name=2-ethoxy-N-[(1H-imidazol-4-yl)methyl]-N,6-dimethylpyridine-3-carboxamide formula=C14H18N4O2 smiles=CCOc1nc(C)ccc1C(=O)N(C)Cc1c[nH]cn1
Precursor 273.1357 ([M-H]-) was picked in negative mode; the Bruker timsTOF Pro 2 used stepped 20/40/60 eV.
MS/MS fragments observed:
108.046 47 C6H6NO-
136.076 6 C8H10NO-
165.067 100 C8H9N2O2-
193.098 21 C10H13N2O2-
227.097 2
